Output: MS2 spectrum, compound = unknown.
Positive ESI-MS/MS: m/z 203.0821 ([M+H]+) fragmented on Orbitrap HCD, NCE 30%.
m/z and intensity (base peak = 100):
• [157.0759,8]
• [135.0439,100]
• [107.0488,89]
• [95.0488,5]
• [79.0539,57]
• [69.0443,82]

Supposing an [M+H]+ ion, M works out to 203.0821 - 1.0073 = 202.0748 Da.
With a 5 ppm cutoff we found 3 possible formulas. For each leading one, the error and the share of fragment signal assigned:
C6H13F3N2S -1.6 ppm, 0%
C8H11FN2O3 -2.7 ppm, 68%
C11H10N2O2 +2.9 ppm, 100%
For C11H10N2O2, m/z 157.0759 corresponds to C10H9N2+; C8H11FN2O3 offers no such fragment.
Most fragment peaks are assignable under C11H10N2O2, so it is kept (+2.9 ppm, RDBE 8).
Candidate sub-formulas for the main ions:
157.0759 C10H9N2+, loss of formic acid (or H2O + CO) (CH2O2)
135.0439 C8H7O2+, loss of C3H4N2
107.0488 C7H7O+, loss of C4H4N2O
79.0539 C6H7+, loss of C5H4N2O2
69.0443 C3H5N2+, loss of C8H6O2
Substructures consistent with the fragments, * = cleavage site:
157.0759 *C(c1ccccc1)n1cccn1
135.0439 *C(C(=O)O)c1ccccc1
79.0539 *c1ccccc1
69.0443 *n1cccn1
Identified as O=C(O)C(c1ccccc1)n1cccn1 (molecular formula C11H10N2O2).
